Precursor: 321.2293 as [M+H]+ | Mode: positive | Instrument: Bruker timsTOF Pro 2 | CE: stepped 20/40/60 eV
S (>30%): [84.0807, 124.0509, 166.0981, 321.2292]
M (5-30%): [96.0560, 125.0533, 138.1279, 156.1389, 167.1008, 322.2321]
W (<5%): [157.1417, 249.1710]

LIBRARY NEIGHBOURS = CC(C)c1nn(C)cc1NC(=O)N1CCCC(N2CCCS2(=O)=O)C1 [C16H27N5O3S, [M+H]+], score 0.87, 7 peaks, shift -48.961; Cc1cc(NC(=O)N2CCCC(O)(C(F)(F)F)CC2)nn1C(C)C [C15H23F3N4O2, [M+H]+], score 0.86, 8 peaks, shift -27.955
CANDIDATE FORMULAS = C10H28N10S (+0.3 ppm), C14H29FN4O3 (-1.1 ppm), C17H28N4O2 (+2.5 ppm), C16H32O6 (+6.7 ppm); 11 CHNOPSFCl formulas within 10 ppm
FORMULA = C17H28N4O2
FRAGMENTS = 166.0981 C8H12N3O+; 156.1389 C9H18NO+; 138.1279 C9H16N+; 124.0509 C5H6N3O+; 84.0807 C5H10N+
SMILES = Cc1cc(NC(=O)N2CCC(OC3CCC3)CC2)nn1C(C)C
